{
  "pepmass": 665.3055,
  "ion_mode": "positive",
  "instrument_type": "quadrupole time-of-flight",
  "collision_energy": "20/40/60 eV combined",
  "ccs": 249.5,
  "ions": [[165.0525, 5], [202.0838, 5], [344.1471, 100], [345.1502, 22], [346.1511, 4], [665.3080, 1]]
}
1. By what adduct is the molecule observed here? [2M+Na]+
2. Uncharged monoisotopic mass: 321.1576
3. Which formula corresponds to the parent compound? C17H23NO5
4. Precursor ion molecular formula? C34H46N2NaO10+
5. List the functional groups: carboxylic acid, amide, benzene ring
6. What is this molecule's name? 4-{[(3,4-dihydro-2H-1,5-benzodioxepin-7-yl)methyl]carbamoyl}-3,3-dimethylbutanoic acid
7. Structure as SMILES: C1CCOc2cc(CNC(=O)CC(C)(C)CC(=O)O)ccc2O1
